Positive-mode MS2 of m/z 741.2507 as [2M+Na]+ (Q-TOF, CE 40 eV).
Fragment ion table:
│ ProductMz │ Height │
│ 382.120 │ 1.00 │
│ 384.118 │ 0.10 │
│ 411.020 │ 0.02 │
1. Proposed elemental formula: C18H21N3O3S
2. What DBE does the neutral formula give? 10
